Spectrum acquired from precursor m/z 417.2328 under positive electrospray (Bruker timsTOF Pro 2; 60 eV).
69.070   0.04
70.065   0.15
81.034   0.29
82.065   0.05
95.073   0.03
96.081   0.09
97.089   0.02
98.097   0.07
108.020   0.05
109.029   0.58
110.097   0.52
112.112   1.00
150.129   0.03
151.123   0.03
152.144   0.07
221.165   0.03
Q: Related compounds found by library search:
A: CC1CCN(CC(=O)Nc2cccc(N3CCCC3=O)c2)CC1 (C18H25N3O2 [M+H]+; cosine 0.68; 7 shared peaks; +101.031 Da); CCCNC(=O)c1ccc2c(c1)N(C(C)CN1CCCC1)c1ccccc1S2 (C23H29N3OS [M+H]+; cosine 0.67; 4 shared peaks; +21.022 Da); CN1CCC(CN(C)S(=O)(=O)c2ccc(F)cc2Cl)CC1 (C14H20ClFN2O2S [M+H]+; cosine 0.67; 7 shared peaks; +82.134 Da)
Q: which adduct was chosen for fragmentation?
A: [M+H]+
Q: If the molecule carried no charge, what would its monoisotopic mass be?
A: 416.2246
Q: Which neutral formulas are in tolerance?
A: C22H38ClO3P (+2.0 ppm), C27H29FN2O (-2.1 ppm), C22H32N4O2S (+2.2 ppm), C23H33N2O3P (+6.4 ppm), C14H33FN6O5S (+9.1 ppm); 91 CHNOPSFCl formulas within 10 ppm
Q: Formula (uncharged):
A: C22H32N4O2S
Q: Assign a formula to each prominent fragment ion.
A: 112.112 C7H14N+; 110.097 C7H12N+; 109.029 C6H5O2+
Q: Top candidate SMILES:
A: CC1CCN(CC2CCCN(C(=O)c3ccc(CSc4nccn4C)o3)C2)CC1
